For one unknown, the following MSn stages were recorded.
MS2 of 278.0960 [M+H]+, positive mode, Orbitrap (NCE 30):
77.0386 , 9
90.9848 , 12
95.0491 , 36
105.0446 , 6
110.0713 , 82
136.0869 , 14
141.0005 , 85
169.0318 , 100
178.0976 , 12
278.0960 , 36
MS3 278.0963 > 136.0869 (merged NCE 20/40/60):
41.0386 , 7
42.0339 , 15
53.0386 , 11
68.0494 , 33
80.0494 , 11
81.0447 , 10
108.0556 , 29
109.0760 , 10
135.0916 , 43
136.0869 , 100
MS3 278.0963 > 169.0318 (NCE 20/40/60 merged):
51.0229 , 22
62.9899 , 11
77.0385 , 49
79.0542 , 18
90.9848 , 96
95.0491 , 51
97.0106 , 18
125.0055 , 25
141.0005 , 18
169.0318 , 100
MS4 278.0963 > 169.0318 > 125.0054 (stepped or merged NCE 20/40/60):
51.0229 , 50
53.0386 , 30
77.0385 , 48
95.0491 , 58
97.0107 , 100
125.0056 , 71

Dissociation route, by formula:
C13H16N3O2S+ -(C6H6O2S)-> C7H10N3+
C13H16N3O2S+ -(C5H7N3)-> C8H9O2S+ -(C2H4O)-> C6H5OS+
Formula	C13H15N3O2S
Smiles	O=S(=O)(CCn1cc(C2CC2)nn1)c1ccccc1
Name	1-[2-(benzenesulfonyl)ethyl]-4-cyclopropyl-1H-1,2,3-triazole
